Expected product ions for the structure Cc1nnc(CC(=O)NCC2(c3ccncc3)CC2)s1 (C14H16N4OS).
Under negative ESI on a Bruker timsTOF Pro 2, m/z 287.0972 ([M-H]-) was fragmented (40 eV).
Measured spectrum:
• 65.997 / 6
• 73.000 / 25
• 78.036 / 6 "C5H4N-"
• 86.008 / 18
• 92.050 / 5 "C6H6N-"
• 95.025 / 6
• 99.986 / 6
• 113.018 / 100 "C4H5N2S-"
• 117.044 / 3 "C7H5N2-"
• 118.065 / 18 "C8H8N-"
• 119.062 / 3 "C7H7N2-"
• 143.061 / 26 "C9H7N2-"
• 145.076 / 55 "C9H9N2-"
• 147.096 / 3
• 159.055 / 3 "C9H7N2O-"
• 176.048 / 6
• 176.056 / 4
• 214.099 / 49
• 220.062 / 3
• 245.063 / 3 "C12H11N3OS-"
